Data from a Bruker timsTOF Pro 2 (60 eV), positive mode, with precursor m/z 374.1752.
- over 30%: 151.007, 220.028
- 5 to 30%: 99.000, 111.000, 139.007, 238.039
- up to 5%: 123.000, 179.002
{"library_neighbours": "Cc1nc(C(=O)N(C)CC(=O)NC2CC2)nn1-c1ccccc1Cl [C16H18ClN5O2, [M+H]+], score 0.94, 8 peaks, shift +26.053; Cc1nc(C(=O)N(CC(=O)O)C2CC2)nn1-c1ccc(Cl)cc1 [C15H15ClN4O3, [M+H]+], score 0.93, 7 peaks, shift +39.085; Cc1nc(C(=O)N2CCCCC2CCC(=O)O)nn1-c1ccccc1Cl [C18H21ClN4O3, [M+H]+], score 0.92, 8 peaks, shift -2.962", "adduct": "[M+H]+", "formula": "C19H24ClN5O", "smiles": "Cc1nc(C(=O)N2CCC(NCC3CC3)CC2)nn1-c1ccc(Cl)cc1"}
